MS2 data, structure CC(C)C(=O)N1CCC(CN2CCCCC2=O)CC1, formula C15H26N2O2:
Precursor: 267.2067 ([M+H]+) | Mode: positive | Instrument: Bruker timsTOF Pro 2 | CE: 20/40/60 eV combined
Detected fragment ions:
large [over 30%]: m/z 197.1657	267.2073	98.0969
medium [5 to 30%]: m/z 84.0809	180.1389	112.0760
small [up to 5%]: m/z 179.1547	100.0762	168.1392	249.1959
CCS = 160.0
